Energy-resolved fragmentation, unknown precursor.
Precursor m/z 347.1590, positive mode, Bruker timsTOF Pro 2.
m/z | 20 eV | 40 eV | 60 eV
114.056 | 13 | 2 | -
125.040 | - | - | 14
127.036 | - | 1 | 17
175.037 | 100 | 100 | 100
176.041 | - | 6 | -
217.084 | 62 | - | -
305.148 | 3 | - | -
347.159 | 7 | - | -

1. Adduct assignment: [M+H]+
2. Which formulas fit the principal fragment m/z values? 217.084 C11H12F3O+; 175.037 C8H6F3O+; 127.036 C7H5F2+; 114.056 C5H8NO2+
3. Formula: C16H21F3N2O3
4. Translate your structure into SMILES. CC(=O)NCCC(=O)NCc1ccc(OC(C)C)cc1C(F)(F)F
5. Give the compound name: 3-acetamido-N-{[4-(propan-2-yloxy)-2-(trifluoromethyl)phenyl]methyl}propanamide
